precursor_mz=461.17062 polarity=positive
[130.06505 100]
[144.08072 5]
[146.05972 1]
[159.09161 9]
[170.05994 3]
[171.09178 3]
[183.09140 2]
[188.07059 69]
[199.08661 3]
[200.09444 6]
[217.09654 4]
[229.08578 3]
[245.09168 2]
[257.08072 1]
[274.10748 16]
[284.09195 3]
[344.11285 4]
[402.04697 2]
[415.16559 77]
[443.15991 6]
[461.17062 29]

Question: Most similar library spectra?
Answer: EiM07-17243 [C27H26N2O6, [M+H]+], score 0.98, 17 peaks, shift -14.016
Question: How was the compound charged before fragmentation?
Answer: [M+H]+
Question: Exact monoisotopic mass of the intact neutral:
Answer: 460.1634
Question: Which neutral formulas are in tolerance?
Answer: C26H24N2O6 (-0.2 ppm), C19H38ClO4PS2 (-0.9 ppm), C27H20N6O2 (-3.1 ppm); 137 CHNOPSFCl formulas within 5 ppm
Question: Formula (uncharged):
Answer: C26H24N2O6
Question: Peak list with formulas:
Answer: 443.15991 C26H23N2O5+; 415.16559 C25H23N2O4+; 274.10748 C15H16NO4+; 200.09444 C12H12N2O+; 188.07059 C11H10NO2+; 159.09161 C10H11N2+; 144.08072 C10H10N+; 130.06505 C9H8N+
Question: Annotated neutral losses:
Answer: H2O (water) to 443.15991; CH2O2 (formic acid (or H2O + CO)) to 415.16559
Question: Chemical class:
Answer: Organic acids and derivatives > Carboxylic acids and derivatives
Question: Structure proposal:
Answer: Cc1c(OCC(=O)NC(Cc2c[nH]c3ccccc23)C(=O)O)ccc2c3c(c(=O)oc12)CCC3
Question: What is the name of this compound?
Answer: EiM07-17170
Question: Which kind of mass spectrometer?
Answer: Orbitrap ID-X
Question: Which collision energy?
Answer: NCE 20
